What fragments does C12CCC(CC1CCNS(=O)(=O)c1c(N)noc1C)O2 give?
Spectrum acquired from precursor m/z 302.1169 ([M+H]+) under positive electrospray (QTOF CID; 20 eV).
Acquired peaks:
strong (>30%): 190.0285 [C5H8N3O3S+] 107.0862 [C8H11+] 161.0007 [C4H5N2O3S+]
medium (5-30%): 178.0295 302.1145 [C12H20N3O4S+] 93.0697 [C7H9+] 141.1171 79.0550 [C6H7+]
weak (<5%): 284.1048 [C12H18N3O3S+] 173.0023 [C5H5N2O3S+]
